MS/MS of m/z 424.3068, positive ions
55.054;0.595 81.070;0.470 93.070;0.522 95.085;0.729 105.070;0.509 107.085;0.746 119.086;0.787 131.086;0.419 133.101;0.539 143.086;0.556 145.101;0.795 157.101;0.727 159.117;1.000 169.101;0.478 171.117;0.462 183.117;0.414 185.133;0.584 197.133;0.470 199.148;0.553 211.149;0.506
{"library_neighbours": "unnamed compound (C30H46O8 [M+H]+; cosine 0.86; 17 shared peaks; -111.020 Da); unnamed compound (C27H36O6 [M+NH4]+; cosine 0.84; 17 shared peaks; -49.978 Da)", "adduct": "[M+NH4]+", "candidate_formulas": "C15H32F2N10O (+0.3 ppm), C24H38O5 (+2.6 ppm), C22H35FN4O2 (-3.5 ppm), C23H39N2O2P (-4.8 ppm); 16 CHNOPSFCl formulas within 5 ppm", "formula": "C24H38O5", "rdbe": "6", "groups": "carboxylic acid; ketone; alcohol; steroid-type tetracycle", "smiles": "C(=O)(O)CCC(C)C1CCC2C3C(O)CC4CC(=O)CCC4(C)C3CC(O)C12C", "name": "7 alpha,12alpha-Dihydroxy-3-ketocholanic acid", "reported_from": "Pimelobacter simplex", "instrument": "Orbitrap ID-X", "collision_energy": "NCE 60%"}
